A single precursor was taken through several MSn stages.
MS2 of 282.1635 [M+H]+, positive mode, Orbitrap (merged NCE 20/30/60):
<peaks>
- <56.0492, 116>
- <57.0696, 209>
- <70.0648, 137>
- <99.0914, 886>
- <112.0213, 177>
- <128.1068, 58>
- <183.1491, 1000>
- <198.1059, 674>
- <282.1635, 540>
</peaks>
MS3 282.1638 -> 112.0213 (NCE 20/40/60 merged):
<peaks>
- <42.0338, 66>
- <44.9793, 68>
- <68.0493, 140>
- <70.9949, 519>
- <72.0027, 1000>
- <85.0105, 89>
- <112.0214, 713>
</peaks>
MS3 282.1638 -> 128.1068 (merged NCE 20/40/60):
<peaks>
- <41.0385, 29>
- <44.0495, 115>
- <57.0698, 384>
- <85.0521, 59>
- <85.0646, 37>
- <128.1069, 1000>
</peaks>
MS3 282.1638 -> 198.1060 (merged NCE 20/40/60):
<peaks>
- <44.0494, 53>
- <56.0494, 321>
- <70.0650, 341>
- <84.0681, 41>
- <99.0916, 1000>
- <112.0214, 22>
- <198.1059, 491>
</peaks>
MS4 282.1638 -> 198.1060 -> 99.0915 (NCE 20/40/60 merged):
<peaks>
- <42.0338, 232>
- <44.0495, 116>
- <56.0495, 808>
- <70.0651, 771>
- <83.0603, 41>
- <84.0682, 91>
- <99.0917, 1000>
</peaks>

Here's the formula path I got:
C14H24N3OS+ -(C9H18N2O)-> C5H6NS+
C14H24N3OS+ -(C7H10N2S)-> C7H14NO+
C14H24N3OS+ -(C5H8O)-> C9H16N3S+ -(C4H5NS)-> C5H11N2+
FORMULA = C14H23N3OS
SMILES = CCCCC(=O)N1CCN(Cc2nc(C)cs2)CC1
